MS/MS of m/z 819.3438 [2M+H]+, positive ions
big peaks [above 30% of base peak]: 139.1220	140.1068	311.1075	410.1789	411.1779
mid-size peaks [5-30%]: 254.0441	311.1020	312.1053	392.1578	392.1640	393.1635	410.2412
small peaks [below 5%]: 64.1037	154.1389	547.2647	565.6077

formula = C19H27N3O5S
precursor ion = C38H55N6O10S2+
smiles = C(C(=O)N(C)C)S(=O)(=O)c1ccc(C(=O)NCC(C)N2CCCCC2=O)cc1
instrument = Bruker timsTOF Pro 2
collision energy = 60 eV
ccs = 267.4
